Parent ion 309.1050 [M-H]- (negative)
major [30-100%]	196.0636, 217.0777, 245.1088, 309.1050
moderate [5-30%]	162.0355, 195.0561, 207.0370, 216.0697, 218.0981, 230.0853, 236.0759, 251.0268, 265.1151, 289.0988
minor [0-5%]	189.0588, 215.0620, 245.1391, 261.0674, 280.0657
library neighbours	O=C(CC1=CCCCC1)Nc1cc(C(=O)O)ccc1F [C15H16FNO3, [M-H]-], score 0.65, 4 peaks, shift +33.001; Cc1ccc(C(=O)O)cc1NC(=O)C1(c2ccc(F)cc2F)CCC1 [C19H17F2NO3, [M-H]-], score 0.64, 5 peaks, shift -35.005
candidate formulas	C12H20ClF5O (0.0 ppm), C20H19ClO (-0.5 ppm), C9H17F2N6O2P (+1.3 ppm), C15H16F2N2O3 (-2.0 ppm), C16H20FO3P (-3.7 ppm); 26 CHNOPSFCl formulas within 5 ppm
formula	C15H16F2N2O3
smiles	CCCNc1c(F)cc2c(=O)c(C(=O)O)cn(CC)c2c1F
instrument	Orbitrap ID-X
collision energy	30% (normalized)
